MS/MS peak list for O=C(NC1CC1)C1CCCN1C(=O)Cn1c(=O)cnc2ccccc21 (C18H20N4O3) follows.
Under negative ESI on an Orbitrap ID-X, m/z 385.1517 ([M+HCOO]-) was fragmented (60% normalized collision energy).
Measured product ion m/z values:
44.9977 58
92.0500 2 C6H6N-
117.0453 4 C7H5N2-
129.0453 3 C8H5N2-
131.0609 23 C8H7N2-
145.0401 100 C8H5N2O-
147.0557 4 C8H7N2O-
153.1027 12 C8H13N2O-
159.0557 7 C9H7N2O-
185.0349 4 C10H5N2O2-
